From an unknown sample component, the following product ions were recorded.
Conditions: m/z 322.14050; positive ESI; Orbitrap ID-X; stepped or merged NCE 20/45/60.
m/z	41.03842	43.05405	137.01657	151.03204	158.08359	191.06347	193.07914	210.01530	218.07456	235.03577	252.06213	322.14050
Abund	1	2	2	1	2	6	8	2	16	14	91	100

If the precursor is [M+H]+, then M = 322.14050 - 1.0073 = 321.1332 Da.
5 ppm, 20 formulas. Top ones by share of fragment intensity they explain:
C16H23N3S2 -0.4 ppm, 100%
C10H22F3N3O3S -0.5 ppm, 87%
C15H25ClFNOS +0.9 ppm, 99%
C21H17F2N +1.0 ppm, 76%
The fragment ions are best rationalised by C16H23N3S2 (delta -0.4 ppm, RDBE 7).
Assigned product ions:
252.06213 C11H14N3S2+, loss of C5H10
235.03577 C11H11N2S2+, loss of C5H13N
218.07456 C11H12N3S+, loss of C5H12S
Everything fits CC(C)CCSc1nc(N)c2c3c(sc2n1)CC(C)CC3, a C16H23N3S2 molecule.
